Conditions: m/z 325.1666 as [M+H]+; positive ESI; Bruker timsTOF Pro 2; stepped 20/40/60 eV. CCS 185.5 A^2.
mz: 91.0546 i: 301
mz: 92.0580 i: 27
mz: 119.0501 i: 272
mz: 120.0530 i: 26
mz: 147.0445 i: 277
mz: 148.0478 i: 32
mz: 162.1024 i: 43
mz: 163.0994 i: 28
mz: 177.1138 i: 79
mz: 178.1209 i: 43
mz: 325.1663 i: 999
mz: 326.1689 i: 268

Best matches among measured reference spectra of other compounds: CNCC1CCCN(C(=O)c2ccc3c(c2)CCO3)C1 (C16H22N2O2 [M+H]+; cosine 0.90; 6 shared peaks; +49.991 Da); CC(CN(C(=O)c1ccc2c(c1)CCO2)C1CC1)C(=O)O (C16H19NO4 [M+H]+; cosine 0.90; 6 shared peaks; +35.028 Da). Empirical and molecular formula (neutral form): C18H20N4O2. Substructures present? amide, benzene ring. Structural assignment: CN(C)c1cc2c(nn1)CCN(C(=O)c1ccc3c(c1)COC3)C2.
